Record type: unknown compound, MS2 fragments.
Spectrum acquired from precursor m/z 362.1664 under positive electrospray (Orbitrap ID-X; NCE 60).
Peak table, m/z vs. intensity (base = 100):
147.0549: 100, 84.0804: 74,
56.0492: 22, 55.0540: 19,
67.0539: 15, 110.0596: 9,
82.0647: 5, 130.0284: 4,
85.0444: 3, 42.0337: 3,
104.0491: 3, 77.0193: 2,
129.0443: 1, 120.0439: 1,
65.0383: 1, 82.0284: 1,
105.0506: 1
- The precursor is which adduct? [M+H]+
- State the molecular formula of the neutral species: C19H21F2N3O2
- Structure, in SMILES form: O=C(CC1CC(F)(F)C1)N1CCC(n2cnc3ccccc3c2=O)CC1
